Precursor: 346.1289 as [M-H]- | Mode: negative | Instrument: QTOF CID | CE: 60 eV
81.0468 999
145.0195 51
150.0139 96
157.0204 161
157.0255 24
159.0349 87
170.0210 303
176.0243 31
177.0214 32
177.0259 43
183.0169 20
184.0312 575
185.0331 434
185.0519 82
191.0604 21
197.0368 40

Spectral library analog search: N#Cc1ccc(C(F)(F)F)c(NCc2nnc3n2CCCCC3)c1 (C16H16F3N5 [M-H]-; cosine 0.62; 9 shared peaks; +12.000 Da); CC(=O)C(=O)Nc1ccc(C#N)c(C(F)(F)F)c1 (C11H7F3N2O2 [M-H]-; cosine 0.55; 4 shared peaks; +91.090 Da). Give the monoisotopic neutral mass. 347.1358. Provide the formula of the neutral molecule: C17H16F3N5. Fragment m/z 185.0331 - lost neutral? C9H11N3. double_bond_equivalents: 11. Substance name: 3-{[(4,5-dicyclopropyl-4H-1,2,4-triazol-3-yl)methyl]amino}-4-(trifluoromethyl)benzonitrile. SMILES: N#Cc1ccc(C(F)(F)F)c(NCc2nnc(C3CC3)n2C2CC2)c1.
